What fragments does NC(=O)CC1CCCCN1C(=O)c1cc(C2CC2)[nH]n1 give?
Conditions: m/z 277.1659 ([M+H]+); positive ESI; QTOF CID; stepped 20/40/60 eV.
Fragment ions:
77.0391 (12)
84.0809 (14)
135.0559 (79)
218.1296 (100)
260.1402 (48)
CCS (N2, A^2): 166.1
